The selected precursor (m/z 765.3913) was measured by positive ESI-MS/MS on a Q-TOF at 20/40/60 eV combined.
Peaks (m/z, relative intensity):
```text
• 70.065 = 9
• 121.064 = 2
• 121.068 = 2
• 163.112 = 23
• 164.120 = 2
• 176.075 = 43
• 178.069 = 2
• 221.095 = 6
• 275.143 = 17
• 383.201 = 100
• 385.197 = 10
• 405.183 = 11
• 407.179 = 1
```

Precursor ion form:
[2M+H]+
Based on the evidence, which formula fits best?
C19H30N2O4S
Molecular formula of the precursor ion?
C38H61N4O8S2+
Write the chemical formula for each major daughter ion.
221.095 C8H17N2O3S+; 176.075 C7H14NO2S+; 163.112 C11H15O+; 70.065 C4H8N+
Which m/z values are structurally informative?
70.065 = pyrrolinium (proline/pyrrolidine immonium)
Proposed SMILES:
CCCS(=O)(=O)N1CCCC1C(=O)NCC(C)(C)c1ccc(OC)cc1
